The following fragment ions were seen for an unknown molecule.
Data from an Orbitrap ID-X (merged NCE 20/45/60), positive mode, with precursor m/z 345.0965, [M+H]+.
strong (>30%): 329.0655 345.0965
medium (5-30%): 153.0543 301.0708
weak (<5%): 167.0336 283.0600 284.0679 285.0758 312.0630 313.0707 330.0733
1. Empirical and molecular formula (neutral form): C18H16O7
2. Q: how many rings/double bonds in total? 11
3. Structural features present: phenol, methoxy, benzene ring
4. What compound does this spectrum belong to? Quercetin 3',4',7-trimethyl ether
5. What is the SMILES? COc1cc(O)c2c(=O)c(O)c(-c3ccc(OC)c(OC)c3)oc2c1
6. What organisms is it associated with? Dasiphora fruticosa
